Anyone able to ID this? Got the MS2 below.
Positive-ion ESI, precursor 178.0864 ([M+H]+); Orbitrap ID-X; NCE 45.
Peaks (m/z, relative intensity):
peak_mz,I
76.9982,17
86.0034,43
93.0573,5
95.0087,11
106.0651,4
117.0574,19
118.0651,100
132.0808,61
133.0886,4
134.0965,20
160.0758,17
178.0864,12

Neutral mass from [M+H]+: 178.0864 - 1.0073 = 177.0791 Da.
Single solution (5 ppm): C10H11NO2, +0.8 ppm, RDBE 6.
Candidate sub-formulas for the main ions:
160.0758 C10H10NO+, loss of water (H2O)
134.0965 C9H12N+, loss of carbon dioxide (CO2)
133.0886 C9H11N+, loss of CHO2
132.0808 C9H10N+, loss of formic acid (or H2O + CO) (CH2O2)
118.0651 C8H8N+, loss of C2H4O2
117.0574 C8H7N+, loss of C2H5O2
93.0573 C6H7N+, loss of C4H5O2
Product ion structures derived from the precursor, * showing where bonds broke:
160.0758 *C(=O)C1CC1c1cnccc1C
134.0965 *C1CC1c1cnccc1C
133.0886 *C1CC1c1cnccc1C
132.0808 *C1CC1c1cnccc1C
Structure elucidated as Cc1ccncc1C1CC1C(=O)O; its formula is C10H11NO2.
